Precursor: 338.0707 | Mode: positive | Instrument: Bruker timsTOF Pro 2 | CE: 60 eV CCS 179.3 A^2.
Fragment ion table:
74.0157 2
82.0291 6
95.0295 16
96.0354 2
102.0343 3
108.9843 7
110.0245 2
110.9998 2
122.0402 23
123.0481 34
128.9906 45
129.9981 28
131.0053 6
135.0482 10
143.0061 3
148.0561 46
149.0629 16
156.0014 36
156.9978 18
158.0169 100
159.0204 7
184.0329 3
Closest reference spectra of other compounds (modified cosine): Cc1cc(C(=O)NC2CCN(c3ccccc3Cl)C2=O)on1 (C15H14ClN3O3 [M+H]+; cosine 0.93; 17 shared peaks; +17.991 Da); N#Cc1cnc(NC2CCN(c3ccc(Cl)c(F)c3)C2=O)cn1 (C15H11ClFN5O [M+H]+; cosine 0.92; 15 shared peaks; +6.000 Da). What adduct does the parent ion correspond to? [M+H]+. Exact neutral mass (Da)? 337.0629. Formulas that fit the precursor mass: C10H10F3N5O5 (+0.1 ppm), C16H17ClNO3P (-0.1 ppm), C9H21Cl2N3O4S (+1.3 ppm), C15H13ClFN3O3 (+1.4 ppm), C12H13F2NO8 (+7.4 ppm); 92 CHNOPSFCl formulas within 10 ppm. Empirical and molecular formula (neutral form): C15H13ClFN3O3. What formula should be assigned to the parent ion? C15H14ClFN3O3+. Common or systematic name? N-[1-(3-chloro-4-fluorophenyl)-2-oxopyrrolidin-3-yl]-3-methyl-1,2-oxazole-5-carboxamide. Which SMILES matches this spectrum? O=C(NC1CCN(c2ccc(F)c(Cl)c2)C1=O)c1cc(C)no1.
